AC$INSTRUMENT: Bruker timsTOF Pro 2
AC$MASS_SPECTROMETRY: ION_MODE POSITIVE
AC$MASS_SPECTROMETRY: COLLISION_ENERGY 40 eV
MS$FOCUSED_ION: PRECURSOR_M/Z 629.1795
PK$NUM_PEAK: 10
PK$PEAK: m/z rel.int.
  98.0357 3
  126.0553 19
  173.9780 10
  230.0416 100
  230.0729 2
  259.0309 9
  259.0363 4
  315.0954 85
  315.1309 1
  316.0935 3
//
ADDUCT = [2M+H]+
FORMULA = C12H18N4O2S2
FRAGMENTS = 230.0416 C8H12N3OS2+, 173.9780 C4H4N3OS2+, 126.0553 C6H8NO2+
SMILES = CC(C)(C)Nc1nnc(SCC(=O)N2CCCC2=O)s1
